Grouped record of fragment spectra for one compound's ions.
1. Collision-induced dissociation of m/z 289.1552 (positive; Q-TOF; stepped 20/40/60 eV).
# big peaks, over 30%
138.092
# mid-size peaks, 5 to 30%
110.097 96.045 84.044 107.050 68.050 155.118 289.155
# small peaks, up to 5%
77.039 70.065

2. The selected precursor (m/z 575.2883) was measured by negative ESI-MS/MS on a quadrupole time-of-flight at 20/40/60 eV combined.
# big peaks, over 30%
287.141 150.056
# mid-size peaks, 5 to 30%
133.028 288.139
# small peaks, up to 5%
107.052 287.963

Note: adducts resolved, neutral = 288.1479 from 289.1552 as [M+H]+, 288.1478 from 575.2883 as [2M-H]-.
Q: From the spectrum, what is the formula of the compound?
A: C16H20N2O3
Q: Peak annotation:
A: from the [M+H]+ precursor, 138.092 C8H12NO+, 110.097 C7H12N+, 107.050 C7H7O+, 96.045 C5H6NO+, 84.044 C4H6NO+
Q: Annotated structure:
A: CC1CC1N1CC(NC(=O)Cc2ccccc2O)CC1=O
